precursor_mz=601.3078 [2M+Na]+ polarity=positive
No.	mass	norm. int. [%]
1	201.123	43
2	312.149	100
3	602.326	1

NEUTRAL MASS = 289.1590
FORMULA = C16H20FN3O
FRAGMENTS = 312.149 C16H20FN3NaO+
INSTRUMENT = Bruker timsTOF Pro 2
COLLISION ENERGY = 20/40/60 eV combined
CCS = 251.2
